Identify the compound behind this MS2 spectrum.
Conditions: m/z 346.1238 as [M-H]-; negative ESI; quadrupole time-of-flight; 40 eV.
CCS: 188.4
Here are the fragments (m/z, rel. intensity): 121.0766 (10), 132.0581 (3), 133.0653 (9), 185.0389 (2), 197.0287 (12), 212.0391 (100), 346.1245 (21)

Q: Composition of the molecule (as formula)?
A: C17H21N3O3S
Q: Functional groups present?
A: sulfonamide, benzene ring, imidazole
Q: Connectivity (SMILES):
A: CC1Cc2cc(S(=O)(=O)NCC3CCn4ccnc4C3)ccc2O1
